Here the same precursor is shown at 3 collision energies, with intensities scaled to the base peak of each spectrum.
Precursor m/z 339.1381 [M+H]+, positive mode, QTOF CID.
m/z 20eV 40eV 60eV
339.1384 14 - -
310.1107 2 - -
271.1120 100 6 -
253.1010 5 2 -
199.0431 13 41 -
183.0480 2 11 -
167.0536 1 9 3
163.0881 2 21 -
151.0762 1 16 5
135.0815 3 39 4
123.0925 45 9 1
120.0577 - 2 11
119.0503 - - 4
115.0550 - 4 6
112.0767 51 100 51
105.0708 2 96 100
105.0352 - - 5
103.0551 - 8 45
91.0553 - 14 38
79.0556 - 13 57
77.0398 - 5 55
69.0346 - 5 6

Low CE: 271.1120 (C12H19N2O3S+) most intense. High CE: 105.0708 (C8H9+) most intense.
Major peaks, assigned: 271.1120 C12H19N2O3S+; 199.0431 C9H11O3S+; 183.0480 C9H11O2S+; 135.0815 C9H11O+; 123.0925 C7H11N2+; 120.0577 C8H8O+; 112.0767 C6H10NO+; 105.0708 C8H9+. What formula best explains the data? C16H22N2O4S. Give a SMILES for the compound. COc1c(C)cc(S(=O)(=O)N2CCN(C(=O)C3CC3)C2)cc1C.
